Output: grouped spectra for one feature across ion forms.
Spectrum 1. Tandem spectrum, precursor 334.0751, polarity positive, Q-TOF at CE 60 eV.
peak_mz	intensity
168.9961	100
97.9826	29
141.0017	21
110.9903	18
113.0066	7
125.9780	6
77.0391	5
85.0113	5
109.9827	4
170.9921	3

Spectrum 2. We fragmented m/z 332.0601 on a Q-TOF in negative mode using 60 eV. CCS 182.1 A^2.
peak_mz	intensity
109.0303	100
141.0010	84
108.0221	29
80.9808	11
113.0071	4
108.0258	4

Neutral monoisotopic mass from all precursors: 333.0678 from 334.0751 as [M+H]+; 333.0674 from 332.0601 as [M-H]-.
1. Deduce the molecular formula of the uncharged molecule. C16H15NO5S
2. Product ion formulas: from the [M+H]+ precursor, 168.9961 C7H5O3S+; 141.0017 C6H5O2S+; 113.0066 C5H5OS+; 110.9903 C5H3OS+; 97.9826 C4H2OS+
3. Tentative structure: COC(=O)c1ccc(C(=O)NCC2COc3ccccc3O2)s1
